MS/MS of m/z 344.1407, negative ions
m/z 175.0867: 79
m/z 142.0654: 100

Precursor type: [M-H]-
What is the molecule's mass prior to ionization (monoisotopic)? 345.1477
What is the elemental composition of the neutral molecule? C21H19N3O2
Any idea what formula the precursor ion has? C21H18N3O2-
Substructures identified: amide, urea, benzene ring
Translate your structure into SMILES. CC(=O)N1CCc2cc(NC(=O)Nc3cccc4ccccc34)ccc21
Proposed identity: 1-(1-acetyl-2,3-dihydroindol-5-yl)-3-naphthalen-1-ylurea
MS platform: Orbitrap ID-X
CE: NCE 20%
